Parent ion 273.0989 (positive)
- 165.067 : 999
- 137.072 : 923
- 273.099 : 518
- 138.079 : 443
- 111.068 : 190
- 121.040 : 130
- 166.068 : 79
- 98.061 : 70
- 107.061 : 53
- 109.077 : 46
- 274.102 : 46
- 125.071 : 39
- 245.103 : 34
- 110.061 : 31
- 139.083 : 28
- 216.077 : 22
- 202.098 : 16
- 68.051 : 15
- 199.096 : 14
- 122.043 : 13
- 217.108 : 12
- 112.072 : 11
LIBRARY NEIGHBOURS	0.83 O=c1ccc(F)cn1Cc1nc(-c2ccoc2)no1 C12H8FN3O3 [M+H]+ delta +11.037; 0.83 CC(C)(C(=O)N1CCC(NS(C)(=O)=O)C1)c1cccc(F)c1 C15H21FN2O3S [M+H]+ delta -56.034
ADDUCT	[M+H]+
CANDIDATE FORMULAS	C13H12N4O3 (+2.5 ppm), C9H17FO8 (+3.2 ppm), C10H16N4O3S (-9.9 ppm); 30 CHNOPSFCl formulas within 10 ppm
FORMULA	C13H12N4O3
RDBE	10
GROUPS	furan; pyrimidine
SMILES	Cc1ncn(Cc2nc(-c3ccco3)no2)c(=O)c1C
NAME	3-{[3-(furan-2-yl)-1,2,4-oxadiazol-5-yl]methyl}-5,6-dimethyl-3,4-dihydropyrimidin-4-one
INSTRUMENT	Bruker timsTOF Pro 2
COLLISION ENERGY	20 eV
CCS	165.9
